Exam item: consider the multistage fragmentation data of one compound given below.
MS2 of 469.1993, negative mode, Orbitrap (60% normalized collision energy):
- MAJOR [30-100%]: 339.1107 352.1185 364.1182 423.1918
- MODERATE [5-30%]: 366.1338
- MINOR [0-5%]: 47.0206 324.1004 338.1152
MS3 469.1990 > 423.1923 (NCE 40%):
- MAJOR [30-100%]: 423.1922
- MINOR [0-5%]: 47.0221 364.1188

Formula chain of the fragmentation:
C26H25N6O3- -(CH2O2)-> C25H23N6O-
ADDUCT	[M+HCOO]-
FORMULA	C25H24N6O
SMILES	CN1CCN(c2ccc3nc(-c4ccc5nc(-c6cccc(O)c6)[nH]c5c4)[nH]c3c2)CC1
NAME	meta-Hoechst
